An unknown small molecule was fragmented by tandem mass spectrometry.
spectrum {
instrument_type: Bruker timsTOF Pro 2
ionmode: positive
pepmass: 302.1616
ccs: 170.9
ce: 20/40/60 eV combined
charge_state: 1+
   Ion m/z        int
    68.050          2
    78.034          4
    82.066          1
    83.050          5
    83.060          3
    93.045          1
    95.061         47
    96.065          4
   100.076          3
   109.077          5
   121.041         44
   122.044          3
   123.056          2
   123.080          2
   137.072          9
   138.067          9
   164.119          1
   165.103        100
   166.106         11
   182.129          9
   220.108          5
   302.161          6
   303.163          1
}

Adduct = [M+H]+
Formula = C15H19N5O2
Smiles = Cn1cc(C2OCCCC2NC(=O)Nc2cccnc2)cn1
